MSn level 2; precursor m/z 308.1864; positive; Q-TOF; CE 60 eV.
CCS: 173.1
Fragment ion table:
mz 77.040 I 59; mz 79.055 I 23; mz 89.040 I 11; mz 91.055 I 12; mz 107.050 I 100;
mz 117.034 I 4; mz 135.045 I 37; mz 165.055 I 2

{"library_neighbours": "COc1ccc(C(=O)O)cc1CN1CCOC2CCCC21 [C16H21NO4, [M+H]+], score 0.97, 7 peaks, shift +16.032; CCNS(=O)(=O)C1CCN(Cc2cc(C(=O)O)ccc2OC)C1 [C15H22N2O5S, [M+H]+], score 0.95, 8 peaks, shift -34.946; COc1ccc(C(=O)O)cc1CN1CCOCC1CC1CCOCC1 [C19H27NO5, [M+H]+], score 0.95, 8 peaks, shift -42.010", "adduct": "[M+H]+", "candidate_formulas": "C17H25NO4 (+2.5 ppm), C11H26N5O3P (+5.9 ppm), C14H29NO4S (-8.5 ppm); 15 CHNOPSFCl formulas within 10 ppm", "formula": "C17H25NO4", "diagnostic_ions": "135.045 = methylenedioxybenzyl or methoxybenzoyl; 91.055 = benzyl/tropylium; 77.040 = phenyl", "smiles": "COc1ccc(C(=O)O)cc1CN1CCCOC(C(C)C)C1"}
